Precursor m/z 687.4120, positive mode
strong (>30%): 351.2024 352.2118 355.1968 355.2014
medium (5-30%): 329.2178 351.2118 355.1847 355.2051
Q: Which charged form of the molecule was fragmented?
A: [2M+Na]+
Q: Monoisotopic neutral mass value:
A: 332.2100
Q: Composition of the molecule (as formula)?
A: C19H28N2O3
Q: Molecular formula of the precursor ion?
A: C38H56N4NaO6+
Q: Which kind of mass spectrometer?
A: Bruker timsTOF Pro 2
Q: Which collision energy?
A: 60 eV
Q: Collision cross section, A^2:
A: 264.9
